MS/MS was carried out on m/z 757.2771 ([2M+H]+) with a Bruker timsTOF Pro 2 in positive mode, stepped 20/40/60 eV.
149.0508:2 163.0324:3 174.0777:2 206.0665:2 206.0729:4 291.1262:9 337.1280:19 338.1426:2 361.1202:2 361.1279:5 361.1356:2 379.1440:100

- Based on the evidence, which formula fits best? C17H19FN4O5
- Annotate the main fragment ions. 206.0729 C10H9FN3O+
- Can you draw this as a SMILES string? c12cc(F)cc(C(=O)N3CCOC(CN(CC(=O)O)C(C)=O)C3)c1nc[nH]2
